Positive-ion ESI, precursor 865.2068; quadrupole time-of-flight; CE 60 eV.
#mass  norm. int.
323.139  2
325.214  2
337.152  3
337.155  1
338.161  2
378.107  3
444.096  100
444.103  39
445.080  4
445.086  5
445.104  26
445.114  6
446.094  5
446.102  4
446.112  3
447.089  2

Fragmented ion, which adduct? [2M+Na]+. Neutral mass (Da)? 421.1072. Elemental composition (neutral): C20H18F3N3O2S.
